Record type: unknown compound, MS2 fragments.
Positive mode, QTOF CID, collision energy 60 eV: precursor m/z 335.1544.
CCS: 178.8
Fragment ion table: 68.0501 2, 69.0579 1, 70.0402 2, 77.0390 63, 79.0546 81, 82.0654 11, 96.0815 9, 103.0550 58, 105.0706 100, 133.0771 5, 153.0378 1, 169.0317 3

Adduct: [M+H]+
Formula: C16H22N4O2S
Smiles: CCc1ccc(S(=O)(=O)N2CCCC(Cn3cncn3)C2)cc1
